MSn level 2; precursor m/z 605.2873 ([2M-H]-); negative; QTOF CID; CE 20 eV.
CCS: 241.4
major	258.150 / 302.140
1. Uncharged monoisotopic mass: 303.1471
2. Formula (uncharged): C17H21NO4
3. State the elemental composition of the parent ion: C34H41N2O8-
4. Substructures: carboxylic acid; amide; benzene ring
5. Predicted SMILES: O=C(O)Cc1ccc(NC(=O)C2CC2C2CCOCC2)cc1
